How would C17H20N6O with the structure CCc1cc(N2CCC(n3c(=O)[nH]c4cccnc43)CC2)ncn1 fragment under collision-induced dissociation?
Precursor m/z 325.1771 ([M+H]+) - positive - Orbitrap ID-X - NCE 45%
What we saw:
- 136.0868 <100> C7H10N3+
- 190.1337 <69> C11H16N3+
- 325.1769 <22> C17H21N6O+
- 136.0504 <12> C6H6N3O+
- 202.0973 <11> C11H12N3O+
- 174.0662 <10> C9H8N3O+
- 162.1025 <9> C9H12N3+
- 124.0868 <5> C6H10N3+
- 67.0541 <4> C5H7+
- 137.0946 <3> C7H11N3+
